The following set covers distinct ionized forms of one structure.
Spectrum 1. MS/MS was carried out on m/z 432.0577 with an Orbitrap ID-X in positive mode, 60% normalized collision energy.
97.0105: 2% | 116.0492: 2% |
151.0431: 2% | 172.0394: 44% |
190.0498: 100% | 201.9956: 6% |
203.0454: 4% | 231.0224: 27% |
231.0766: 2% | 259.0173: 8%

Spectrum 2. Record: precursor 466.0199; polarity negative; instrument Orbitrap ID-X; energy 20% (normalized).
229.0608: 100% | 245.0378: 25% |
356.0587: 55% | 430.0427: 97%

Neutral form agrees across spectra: 431.0504 from 432.0577 as [M+H]+; 431.0505 from 466.0199 as [M+Cl]-.
FORMULA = C20H15ClFN3O3S
FRAGMENTS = from the [M+H]+ precursor, 259.0173 C12H7N2O3S+; 231.0224 C11H7N2O2S+; 201.9956 C10H4NO2S+
SMILES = CCn1c(SCC(=O)Nc2ccc(F)c(Cl)c2)nc2c(oc3ccccc32)c1=O
